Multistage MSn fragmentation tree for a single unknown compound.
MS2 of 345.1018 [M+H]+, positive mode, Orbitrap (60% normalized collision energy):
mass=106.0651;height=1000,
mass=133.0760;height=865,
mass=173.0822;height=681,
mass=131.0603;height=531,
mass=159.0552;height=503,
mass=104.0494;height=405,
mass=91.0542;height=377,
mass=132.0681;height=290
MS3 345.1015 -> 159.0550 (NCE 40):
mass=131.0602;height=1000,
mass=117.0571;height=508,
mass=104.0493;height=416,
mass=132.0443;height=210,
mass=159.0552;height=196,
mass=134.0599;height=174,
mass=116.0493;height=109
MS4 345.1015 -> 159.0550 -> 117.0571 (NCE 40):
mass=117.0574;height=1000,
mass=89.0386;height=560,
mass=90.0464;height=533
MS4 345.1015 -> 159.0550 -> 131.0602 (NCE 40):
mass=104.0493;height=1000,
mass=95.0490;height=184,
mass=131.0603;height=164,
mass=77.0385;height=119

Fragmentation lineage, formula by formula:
C16H17N4O3S+ -(C7H10N2O2S)-> C9H7N2O+ -(CNO)-> C8H7N+
C16H17N4O3S+ -(C7H10N2O2S)-> C9H7N2O+ -(CO)-> C8H7N2+
Deduce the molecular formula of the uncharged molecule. C16H16N4O3S. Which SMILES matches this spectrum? Cc1ccc(S(=O)(=O)Nc2cccc(-n3cn[nH]c3=O)c2C)cc1. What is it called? 4-methyl-N-[2-methyl-3-(5-oxo-4,5-dihydro-1H-1,2,4-triazol-4-yl)phenyl]benzene-1-sulfonamide.
